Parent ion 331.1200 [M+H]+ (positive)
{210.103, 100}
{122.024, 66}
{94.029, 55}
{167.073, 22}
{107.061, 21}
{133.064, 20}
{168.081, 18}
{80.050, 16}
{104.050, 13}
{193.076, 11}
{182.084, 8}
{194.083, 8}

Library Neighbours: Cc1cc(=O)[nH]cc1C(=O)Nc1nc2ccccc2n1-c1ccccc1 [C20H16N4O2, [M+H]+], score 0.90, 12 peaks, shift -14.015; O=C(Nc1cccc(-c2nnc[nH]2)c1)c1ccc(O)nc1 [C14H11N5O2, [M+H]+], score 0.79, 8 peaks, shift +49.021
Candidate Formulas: C13H20Cl2N6 (+0.2 ppm), C9H15FN10OS (-2.4 ppm), C19H14N4O2 (+3.2 ppm), C11H21F3N4S2 (-9.8 ppm); 65 CHNOPSFCl formulas within 10 ppm
Formula: C19H14N4O2
Precursor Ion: C19H15N4O2+
Fragments: 210.103 C13H12N3+, 194.083 C13H10N2+, 193.076 C13H9N2+, 122.024 C6H4NO2+, 94.029 C5H4NO+, 80.050 C5H6N+
Smiles: O=C(Nc1nc2ccccc2n1-c1ccccc1)c1ccc(O)nc1
Instrument: Bruker timsTOF Pro 2
Collision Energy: 60 eV
Ccs: 178.8
